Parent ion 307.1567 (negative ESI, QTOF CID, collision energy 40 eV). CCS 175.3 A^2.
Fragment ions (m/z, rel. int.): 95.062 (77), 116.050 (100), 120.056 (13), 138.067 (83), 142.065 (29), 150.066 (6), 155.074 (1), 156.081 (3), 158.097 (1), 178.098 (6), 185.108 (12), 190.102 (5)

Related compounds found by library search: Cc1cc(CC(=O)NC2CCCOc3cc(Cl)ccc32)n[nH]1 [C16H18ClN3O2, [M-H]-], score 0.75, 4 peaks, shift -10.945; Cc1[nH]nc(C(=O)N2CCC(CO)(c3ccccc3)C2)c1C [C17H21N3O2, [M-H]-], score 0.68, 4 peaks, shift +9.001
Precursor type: [M-H]-
So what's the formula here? C18H20N4O
Identify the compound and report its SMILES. Cc1[nH]nc(C(=O)N2CCCC2C(C#N)c2ccccc2)c1C
